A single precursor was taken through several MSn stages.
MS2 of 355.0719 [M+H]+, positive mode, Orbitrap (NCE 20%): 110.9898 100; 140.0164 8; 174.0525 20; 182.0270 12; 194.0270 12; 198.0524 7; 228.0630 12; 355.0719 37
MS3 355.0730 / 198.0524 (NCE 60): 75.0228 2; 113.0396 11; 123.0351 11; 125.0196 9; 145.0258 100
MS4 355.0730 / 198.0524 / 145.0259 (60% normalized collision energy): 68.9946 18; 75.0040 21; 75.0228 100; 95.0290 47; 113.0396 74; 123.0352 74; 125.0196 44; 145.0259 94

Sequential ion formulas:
C16H14F3N2O2S+, minus C6H7NO2S gives C10H7F3N+, minus C3H3N gives C7H4F3+
Elemental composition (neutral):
C16H13F3N2O2S
Propose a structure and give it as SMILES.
O=C(Nc1ccccc1C(F)(F)F)C1CN(C(=O)c2cccs2)C1
